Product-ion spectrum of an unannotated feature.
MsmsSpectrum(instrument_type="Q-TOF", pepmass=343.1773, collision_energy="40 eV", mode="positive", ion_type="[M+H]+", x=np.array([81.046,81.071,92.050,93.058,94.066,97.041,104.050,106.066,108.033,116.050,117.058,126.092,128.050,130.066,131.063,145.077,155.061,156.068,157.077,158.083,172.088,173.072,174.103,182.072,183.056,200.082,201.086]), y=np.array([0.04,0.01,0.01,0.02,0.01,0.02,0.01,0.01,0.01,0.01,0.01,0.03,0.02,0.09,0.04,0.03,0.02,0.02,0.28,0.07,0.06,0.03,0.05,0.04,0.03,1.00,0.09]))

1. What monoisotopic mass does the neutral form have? 342.1692
2. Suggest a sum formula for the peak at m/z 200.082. C11H10N3O+
3. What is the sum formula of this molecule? C18H22N4O3
4. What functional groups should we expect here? carboxylic acid; urea; benzene ring; pyrazole
5. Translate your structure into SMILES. Cc1nn(-c2ccccc2)cc1NC(=O)NC1CCC(C(=O)O)CC1
